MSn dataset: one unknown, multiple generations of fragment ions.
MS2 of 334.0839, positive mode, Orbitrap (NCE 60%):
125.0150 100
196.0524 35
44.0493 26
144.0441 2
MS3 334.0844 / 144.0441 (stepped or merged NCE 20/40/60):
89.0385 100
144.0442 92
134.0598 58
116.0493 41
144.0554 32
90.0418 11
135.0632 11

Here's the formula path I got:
C17H17ClNO4+, minus C8H11ClO3 gives C9H6NO+
- Precursor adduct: [M+H]+
- Which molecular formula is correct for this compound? C17H16ClNO4
- Report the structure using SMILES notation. O=C(Cc1ccc(Cl)cc1)NCCOc1ccc2c(c1)OCO2
